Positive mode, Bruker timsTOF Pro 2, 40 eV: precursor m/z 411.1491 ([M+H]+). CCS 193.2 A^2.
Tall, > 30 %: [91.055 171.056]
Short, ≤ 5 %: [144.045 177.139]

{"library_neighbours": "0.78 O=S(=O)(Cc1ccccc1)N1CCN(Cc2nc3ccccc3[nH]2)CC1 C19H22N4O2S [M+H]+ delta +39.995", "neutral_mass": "410.1413", "candidate_formulas": "C21H22N4O3S (+1.4 ppm), C18H29ClF2N2S2 (-2.6 ppm), C11H20F6N8S (-4.3 ppm), C21H19FN4O4 (+6.8 ppm); 179 CHNOPSFCl formulas within 10 ppm", "formula": "C21H22N4O3S", "diagnostic_ions": "91.055 = benzyl/tropylium", "smiles": "O=C(c1c[nH]nc1-c1ccccc1)N1CCN(S(=O)(=O)Cc2ccccc2)CC1"}
